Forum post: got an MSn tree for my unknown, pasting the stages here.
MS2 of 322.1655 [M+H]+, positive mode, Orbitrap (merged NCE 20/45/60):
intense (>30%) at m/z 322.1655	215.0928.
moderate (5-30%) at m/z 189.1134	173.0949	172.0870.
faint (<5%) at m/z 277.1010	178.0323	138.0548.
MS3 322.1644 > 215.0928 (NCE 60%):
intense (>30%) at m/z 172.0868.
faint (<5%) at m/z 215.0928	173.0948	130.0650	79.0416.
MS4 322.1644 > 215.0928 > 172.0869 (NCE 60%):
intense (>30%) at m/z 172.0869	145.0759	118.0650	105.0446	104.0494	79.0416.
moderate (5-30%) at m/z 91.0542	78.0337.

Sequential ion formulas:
C18H20N5O+ -(C7H9N)-> C11H11N4O+ -(CHNO)-> C10H10N3+
Neutral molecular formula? C18H19N5O. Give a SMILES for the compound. Cc1ccccc1NC(=O)NCc1cc(-c2ccncc2)nn1C.
